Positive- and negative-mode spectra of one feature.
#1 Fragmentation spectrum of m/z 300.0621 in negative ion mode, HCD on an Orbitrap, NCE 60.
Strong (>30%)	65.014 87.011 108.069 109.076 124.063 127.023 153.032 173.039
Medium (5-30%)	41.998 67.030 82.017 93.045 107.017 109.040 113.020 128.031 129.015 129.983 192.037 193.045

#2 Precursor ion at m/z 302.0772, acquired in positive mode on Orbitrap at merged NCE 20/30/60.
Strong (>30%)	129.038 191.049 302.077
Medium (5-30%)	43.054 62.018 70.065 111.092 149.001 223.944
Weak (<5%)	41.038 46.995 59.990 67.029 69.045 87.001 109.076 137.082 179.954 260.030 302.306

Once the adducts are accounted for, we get 301.0694 from 300.0621 as [M-H]-, 301.0699 from 302.0772 as [M+H]+.
1. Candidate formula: C12H13F2N3O2S
2. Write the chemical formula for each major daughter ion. from the [M-H]- precursor, 173.039 C6H9N2O2S-; 109.076 C6H9N2-; 108.069 C6H8N2-; 87.011 C6HN-; 65.014 C3HN2-
3. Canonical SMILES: c1nc(S(=O)(=O)Nc2ccc(F)c(F)c2)cn1C(C)C
